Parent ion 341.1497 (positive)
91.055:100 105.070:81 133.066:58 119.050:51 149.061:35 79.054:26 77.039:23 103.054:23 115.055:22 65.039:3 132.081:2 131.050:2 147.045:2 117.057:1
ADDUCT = [M+H]+
NEUTRAL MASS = 340.1423
FORMULA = C19H20N2O4
RDBE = 11
SMILES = O=C(NCCc1ccc2c(c1)OCO2)NC1c2ccccc2CC1O
INSTRUMENT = Bruker timsTOF Pro 2
COLLISION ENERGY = 60 eV
CCS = 170.0
